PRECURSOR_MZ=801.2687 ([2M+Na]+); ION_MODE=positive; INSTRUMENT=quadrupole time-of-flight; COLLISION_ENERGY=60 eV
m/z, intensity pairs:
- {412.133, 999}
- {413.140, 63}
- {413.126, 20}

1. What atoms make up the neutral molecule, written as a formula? C19H23N3O4S
2. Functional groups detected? amide; sulfonamide; benzene ring; piperazine
3. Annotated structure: Cc1cc(C(=O)N2CCN(S(=O)(=O)c3ccc4c(c3)CCCC4)CC2)on1
